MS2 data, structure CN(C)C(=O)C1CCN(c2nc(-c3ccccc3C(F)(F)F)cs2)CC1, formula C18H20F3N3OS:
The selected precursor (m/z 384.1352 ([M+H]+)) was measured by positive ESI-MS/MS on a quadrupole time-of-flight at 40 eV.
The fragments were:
"m/z","intensidad","asignación"
"140.1076","36","C8H14NO+"
"183.0082","9",""
"237.0300","100",""
"263.0461","12",""
"291.0770","52",""
"311.0834","26","C15H14F3N2S+"
"319.0719","41","C16H13F2N2OS+"
"339.0783","13","C16H14F3N2OS+"
"344.1237","9","C18H19FN3OS+"
"364.1298","15","C18H20F2N3OS+"
Collision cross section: 185.5
